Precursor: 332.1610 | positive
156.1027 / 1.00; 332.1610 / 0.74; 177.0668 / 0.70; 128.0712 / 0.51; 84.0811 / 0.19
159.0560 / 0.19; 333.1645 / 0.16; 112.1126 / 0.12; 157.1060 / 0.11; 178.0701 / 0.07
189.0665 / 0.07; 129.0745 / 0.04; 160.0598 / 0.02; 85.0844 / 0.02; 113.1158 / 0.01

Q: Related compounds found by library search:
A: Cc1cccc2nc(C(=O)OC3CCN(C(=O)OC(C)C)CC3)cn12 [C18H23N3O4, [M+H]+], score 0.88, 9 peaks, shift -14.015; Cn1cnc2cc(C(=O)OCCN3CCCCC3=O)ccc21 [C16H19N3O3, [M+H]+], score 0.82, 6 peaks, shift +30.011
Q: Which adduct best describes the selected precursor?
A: [M+H]+
Q: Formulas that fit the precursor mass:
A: C17H21N3O4 (+1.6 ppm), C20H20F3N (-3.2 ppm), C11H23F2N3O6 (-5.3 ppm), C12H27FNO6P (-6.9 ppm), C13H27ClFNO5 (-7.4 ppm); 43 CHNOPSFCl formulas within 10 ppm
Q: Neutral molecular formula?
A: C17H21N3O4
Q: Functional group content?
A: ester, carbamate, pyridine, piperidine, imidazole
Q: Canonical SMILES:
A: N1(C(=O)OCC)CCC(OC(=O)c2cn3ccc(C)cc3n2)CC1
Q: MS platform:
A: Bruker timsTOF Pro 2
Q: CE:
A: 20 eV
Q: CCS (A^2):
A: 174.1
